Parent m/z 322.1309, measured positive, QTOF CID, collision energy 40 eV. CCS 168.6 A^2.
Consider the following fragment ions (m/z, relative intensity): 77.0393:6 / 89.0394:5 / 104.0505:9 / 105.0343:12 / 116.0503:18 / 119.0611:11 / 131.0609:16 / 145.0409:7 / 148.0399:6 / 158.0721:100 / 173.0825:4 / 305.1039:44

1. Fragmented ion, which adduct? [M+H]+
2. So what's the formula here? C17H15N5O2
3. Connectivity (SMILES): NC(=O)c1ccc(C(=O)NCc2cccc(-n3cncn3)c2)cc1
